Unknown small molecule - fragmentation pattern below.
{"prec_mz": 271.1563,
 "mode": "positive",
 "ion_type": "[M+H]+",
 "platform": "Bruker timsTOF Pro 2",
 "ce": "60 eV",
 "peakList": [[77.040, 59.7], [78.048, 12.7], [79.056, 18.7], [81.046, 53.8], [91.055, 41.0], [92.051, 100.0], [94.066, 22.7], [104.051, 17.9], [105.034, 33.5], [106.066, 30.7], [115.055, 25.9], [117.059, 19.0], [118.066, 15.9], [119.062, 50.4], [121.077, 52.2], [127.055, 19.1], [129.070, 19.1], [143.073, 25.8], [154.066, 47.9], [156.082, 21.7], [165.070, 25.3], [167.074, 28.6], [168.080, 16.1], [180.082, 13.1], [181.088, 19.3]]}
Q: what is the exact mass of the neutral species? 270.1481
Formula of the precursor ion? C15H19N4O+
What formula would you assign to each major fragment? 154.066 C11H8N+; 121.077 C7H9N2+; 119.062 C7H7N2+; 105.034 C7H5O+; 92.051 C6H6N+; 91.055 C7H7+; 81.046 C4H5N2+; 77.040 C6H5+
The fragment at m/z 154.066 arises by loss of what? C4H11N3O
From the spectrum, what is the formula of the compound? C15H18N4O
Rings/DBs: 9
Compound: N-[3-(aminomethyl)phenyl]-5H,6H,7H,8H-imidazo[1,5-a]pyridine-6-carboxamide
Translate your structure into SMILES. NCc1cccc(NC(=O)C2CCc3cncn3C2)c1
